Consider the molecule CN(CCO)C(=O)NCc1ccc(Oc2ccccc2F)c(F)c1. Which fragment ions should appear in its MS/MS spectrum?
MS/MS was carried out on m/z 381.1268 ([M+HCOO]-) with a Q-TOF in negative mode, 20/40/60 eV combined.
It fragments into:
LARGE (30-100%): m/z 335.1206 [C17H17F2N2O3-]
MEDIUM (5-30%): m/z 260.0526 [C14H8F2NO2-] 205.0463
SMALL (0-5%): m/z 317.1105 [C17H15F2N2O2-] 232.0576 [C13H8F2NO-] 305.1111 [C16H15F2N2O2-]
CCS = 189.0
